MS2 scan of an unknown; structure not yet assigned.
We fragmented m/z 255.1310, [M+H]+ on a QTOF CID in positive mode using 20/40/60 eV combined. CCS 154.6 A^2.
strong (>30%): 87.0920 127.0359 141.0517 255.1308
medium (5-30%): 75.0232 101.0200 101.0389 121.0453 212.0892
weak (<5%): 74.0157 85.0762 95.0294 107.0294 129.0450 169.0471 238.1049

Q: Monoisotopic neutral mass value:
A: 254.1231
Q: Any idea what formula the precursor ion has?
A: C13H17F2N2O+
Q: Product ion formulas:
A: 141.0517 C8H7F2+, 127.0359 C7H5F2+, 121.0453 C8H6F+, 101.0389 C8H5+, 87.0920 C4H11N2+
Q: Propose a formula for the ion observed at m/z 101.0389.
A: C8H5+
Q: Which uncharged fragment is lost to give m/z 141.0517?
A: C5H10N2O
Q: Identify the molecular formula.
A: C13H16F2N2O
Q: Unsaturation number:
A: 6
Q: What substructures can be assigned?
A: amide, secondary amine, benzene ring, piperazine, aryl fluoride
Q: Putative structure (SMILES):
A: O=C(CCc1ccc(F)cc1F)N1CCNCC1
